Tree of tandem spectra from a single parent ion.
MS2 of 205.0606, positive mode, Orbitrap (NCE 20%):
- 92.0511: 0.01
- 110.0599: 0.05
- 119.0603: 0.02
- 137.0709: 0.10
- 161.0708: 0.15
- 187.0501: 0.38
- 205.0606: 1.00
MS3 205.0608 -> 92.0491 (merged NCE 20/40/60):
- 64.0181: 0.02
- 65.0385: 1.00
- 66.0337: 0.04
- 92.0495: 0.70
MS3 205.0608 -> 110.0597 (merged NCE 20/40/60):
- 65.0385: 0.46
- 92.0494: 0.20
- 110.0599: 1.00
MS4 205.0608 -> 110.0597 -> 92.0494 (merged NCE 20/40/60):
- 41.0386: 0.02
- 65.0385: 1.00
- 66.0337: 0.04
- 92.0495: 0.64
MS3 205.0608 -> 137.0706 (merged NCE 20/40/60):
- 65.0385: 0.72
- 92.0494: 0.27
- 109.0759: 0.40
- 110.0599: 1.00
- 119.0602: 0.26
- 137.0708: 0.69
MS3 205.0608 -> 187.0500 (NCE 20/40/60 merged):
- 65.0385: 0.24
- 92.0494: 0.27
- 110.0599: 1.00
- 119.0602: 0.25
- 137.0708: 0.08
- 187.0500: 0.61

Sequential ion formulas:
C10H9N2O3+ -(H2O)-> C10H7N2O2+
1. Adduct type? [M+H]+
2. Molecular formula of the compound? C10H8N2O3
3. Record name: 9-METHYL-4-OXO-4H-PYRIDO[1,2-A]PYRIMIDINE-3-CARBOXYLIC ACID
4. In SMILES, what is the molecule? Cc1cccn2c(=O)c(C(=O)O)cnc12
